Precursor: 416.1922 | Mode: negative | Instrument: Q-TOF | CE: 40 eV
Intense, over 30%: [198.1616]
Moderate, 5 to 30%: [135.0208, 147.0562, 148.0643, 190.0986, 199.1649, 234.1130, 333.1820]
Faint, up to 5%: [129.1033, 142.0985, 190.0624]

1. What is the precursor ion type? [M-H]-
2. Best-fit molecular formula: C18H26F3N5O3
3. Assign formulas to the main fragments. 198.1616 C10H20N3O-, 190.0986 C10H12N3O-, 147.0562 C8H7N2O-
4. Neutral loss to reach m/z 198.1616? C8H5F3N2O2
5. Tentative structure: CC(CC)NC(=O)CN1CCN(C(=O)Nc2ccc(OCC(F)(F)F)nc2)CC1
